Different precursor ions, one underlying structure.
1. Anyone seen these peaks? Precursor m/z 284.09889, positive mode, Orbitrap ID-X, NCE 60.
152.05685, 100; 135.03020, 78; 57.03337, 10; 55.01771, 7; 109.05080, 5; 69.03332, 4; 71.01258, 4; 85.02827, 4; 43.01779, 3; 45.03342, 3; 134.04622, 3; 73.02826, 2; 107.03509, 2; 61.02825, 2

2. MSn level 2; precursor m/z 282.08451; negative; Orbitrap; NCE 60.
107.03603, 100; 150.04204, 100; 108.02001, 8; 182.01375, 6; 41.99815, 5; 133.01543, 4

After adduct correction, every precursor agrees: 283.0916 from 284.09889 as [M+H]+, 283.0918 from 282.08451 as [M-H]-.
Q: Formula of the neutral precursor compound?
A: C10H13N5O5
Q: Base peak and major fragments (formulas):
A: from the [M+H]+ precursor, 152.05685 C5H6N5O+; 135.03020 C5H3N4O+; 109.05080 C4H5N4+; 57.03337 C3H5O+; 55.01771 C3H3O+
Q: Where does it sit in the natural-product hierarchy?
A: Carbohydrates / Nucleosides
Q: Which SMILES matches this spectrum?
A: Nc1[nH]c(=O)nc2c1ncn2C1OC(CO)C(O)C1O
